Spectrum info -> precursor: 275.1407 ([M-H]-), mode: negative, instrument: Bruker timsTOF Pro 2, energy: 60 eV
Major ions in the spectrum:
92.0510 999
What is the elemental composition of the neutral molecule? C15H20N2O3. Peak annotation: 92.0510 C6H6N-. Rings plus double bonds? 7. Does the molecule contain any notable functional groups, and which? amide; benzene ring. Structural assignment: CCNC(=O)c1ccccc1NC(=O)C1CCOCC1.
